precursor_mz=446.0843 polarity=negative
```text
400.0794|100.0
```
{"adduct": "[M+HCOO]-", "neutral_mass": "401.0868", "candidate_formulas": "C17H21FNO5PS (-0.3 ppm), C19H19N3O3S2 (-1.7 ppm), C21H14F3NO4 (-3.5 ppm), C15H22ClF2NO5S (-3.6 ppm), C13H15F4N3O7 (+3.7 ppm); 93 CHNOPSFCl formulas within 5 ppm", "formula": "C19H19N3O3S2", "fragments": "400.0794 C19H18N3O3S2-", "smiles": "O=C(c1ccc2cc[nH]c2c1)N1CC2CC1CC2NS(=O)(=O)c1cccs1", "instrument": "Orbitrap ID-X", "collision_energy": "NCE 15"}
